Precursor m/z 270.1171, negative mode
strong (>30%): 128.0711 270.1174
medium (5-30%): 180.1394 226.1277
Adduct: [M-H]-. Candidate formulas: C11H15F2N5O (-0.3 ppm), C13H21NO3S (+0.6 ppm), C10H20ClF2N3O (-7.1 ppm), C11H20F3NOS (+9.6 ppm), C12H24Cl2FN (-9.6 ppm); 18 CHNOPSFCl formulas within 10 ppm. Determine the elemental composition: C13H21NO3S. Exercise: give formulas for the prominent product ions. 226.1277 C12H20NOS-; 180.1394 C11H18NO-; 128.0711 C6H10NO2-. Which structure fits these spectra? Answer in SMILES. O=C(O)C1CCCCN1C(=O)CC1CCSCC1. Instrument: Bruker timsTOF Pro 2. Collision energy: 20 eV. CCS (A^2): 165.7.
